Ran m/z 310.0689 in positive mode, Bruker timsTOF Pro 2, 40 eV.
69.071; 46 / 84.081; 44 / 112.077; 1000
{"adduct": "[M+H]+", "formula": "C13H15N3O2S2", "fragments": "112.077 C6H10NO+, 84.081 C5H10N+, 69.071 C5H9+", "smiles": "C1CC(CCSc2nc3ccsc3c(=O)n2C)C(=O)N1"}
